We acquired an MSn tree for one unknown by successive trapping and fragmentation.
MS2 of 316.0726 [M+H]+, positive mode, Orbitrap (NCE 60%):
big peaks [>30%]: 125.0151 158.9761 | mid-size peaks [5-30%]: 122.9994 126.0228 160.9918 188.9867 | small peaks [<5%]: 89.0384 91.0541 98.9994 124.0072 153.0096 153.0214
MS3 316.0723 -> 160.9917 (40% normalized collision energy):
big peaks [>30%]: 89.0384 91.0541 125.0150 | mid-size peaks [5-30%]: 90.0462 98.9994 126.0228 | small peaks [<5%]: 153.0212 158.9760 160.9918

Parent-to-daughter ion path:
C12H16Cl2N5O+ -(C5H9N5O)-> C7H7Cl2+
FORMULA	C12H15Cl2N5O
SMILES	c1(OC)c(Cl)cc(Cl)cc1CNc1nnn(CCC)n1
